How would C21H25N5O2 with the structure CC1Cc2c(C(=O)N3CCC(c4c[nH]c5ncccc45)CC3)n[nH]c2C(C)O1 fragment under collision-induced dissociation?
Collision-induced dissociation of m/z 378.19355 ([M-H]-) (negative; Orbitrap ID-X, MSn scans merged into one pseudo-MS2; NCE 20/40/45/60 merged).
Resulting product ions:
BIG PEAKS [over 30%]:
143.06150 [C9H7N2-]; 200.11929 [C12H14N3-]; 334.16719 [C19H20N5O-]
MID-SIZE PEAKS [5 to 30%]:
156.06933 [C10H8N2-]; 171.09275 [C11H11N2-]; 378.19342 [C21H24N5O2-]
SMALL PEAKS [up to 5%]:
107.06149 [C6H7N2-]; 141.04594 [C9H5N2-]
